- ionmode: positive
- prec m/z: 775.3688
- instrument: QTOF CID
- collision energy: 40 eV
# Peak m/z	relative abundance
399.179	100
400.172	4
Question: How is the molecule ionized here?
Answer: [2M+Na]+
Question: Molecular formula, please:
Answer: C22H24N4O2
Question: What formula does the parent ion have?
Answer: C44H48N8NaO4+
Question: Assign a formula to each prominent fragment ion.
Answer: 399.179 C22H24N4NaO2+
